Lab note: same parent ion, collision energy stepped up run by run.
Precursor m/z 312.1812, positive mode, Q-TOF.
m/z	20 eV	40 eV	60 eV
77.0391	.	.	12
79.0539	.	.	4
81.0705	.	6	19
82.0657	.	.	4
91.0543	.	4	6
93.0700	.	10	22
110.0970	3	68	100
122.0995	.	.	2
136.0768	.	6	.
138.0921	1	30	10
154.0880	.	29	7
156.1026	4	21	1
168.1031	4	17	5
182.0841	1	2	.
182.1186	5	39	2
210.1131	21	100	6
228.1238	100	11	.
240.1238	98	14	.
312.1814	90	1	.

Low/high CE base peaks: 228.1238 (C11H18NO4+) / 110.0970 (C7H12N+).
{"adduct": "[M+H]+", "fragments": "240.1238 C12H18NO4+, 228.1238 C11H18NO4+, 210.1131 C11H16NO3+, 182.1186 C10H16NO2+, 168.1031 C9H14NO2+, 156.1026 C8H14NO2+, 154.0880 C8H12NO2+, 138.0921 C8H12NO+", "formula": "C16H25NO5", "smiles": "O=C(CCOC1CCOCC1)N1CC2CCCC2(C(=O)O)C1"}
